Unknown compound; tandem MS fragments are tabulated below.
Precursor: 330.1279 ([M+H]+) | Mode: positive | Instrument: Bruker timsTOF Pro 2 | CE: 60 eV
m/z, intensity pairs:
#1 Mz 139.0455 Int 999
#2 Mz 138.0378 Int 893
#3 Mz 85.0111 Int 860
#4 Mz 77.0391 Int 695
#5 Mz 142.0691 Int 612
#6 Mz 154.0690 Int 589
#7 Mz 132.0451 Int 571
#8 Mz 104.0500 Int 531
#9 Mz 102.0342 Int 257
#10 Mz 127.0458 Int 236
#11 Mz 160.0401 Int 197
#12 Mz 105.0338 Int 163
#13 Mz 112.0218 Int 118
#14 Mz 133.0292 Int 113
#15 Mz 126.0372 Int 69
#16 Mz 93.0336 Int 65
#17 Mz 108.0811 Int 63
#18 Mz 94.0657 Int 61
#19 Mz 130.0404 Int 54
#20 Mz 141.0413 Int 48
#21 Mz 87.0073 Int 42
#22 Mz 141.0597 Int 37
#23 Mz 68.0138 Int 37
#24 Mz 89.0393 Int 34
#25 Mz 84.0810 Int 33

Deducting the [M+H]+ adduct from the precursor gives 330.1279 - 1.0073 = 329.1206 Da.
Mass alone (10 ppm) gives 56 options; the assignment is C17H19N3O2S, error +2.5 ppm, RDBE 10.
Fragment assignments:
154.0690 C8H12NS+, loss of C9H8N2O2
142.0691 C7H12NS+, loss of C10H8N2O2
139.0455 C7H9NS+, loss of C10H11N2O2
138.0378 C7H8NS+, loss of C10H12N2O2
132.0451 C8H6NO+, loss of C9H14N2OS
127.0458 C6H9NS+, loss of C11H11N2O2
104.0500 C7H6N+, loss of C10H14N2O2S
102.0342 C7H4N+, loss of C10H16N2O2S
77.0391 C6H5+, loss of C11H15N3O2S; phenyl
Here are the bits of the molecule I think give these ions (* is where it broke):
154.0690 *CCc1csc(C(C)C)n1
142.0691 *Cc1csc(C(C)C)n1
139.0455 *Cc1csc(C(C)C)n1
138.0378 *Cc1csc(C(C)C)n1
Which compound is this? 2-(1,2-benzoxazol-3-yl)-N-{2-[2-(propan-2-yl)-1,3-thiazol-4-yl]ethyl}acetamide, C17H19N3O2S, SMILES O=C(Cc1noc2ccccc12)NCCc1csc(C(C)C)n1.
